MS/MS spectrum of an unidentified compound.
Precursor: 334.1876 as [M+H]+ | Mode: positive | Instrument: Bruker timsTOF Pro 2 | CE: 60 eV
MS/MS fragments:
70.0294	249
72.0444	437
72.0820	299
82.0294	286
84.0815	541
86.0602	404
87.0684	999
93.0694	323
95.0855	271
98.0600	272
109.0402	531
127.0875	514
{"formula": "C16H23N5O3", "groups": "amide, tertiary amine", "smiles": "CC(C)C(NC(=O)c1cc(CN(C)C)on1)c1nc(C2CC2)no1"}
